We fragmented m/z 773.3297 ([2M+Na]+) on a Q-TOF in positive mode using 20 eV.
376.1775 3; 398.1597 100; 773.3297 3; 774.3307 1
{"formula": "C21H21N5O2", "fragments": "398.1597 C21H21N5NaO2+"}
